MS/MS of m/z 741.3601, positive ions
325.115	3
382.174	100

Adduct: [2M+Na]+
Formula: C19H25N3O4
Precursor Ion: C38H50N6NaO8+
Instrument: Bruker timsTOF Pro 2
Collision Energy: 60 eV
Ccs: 273.0
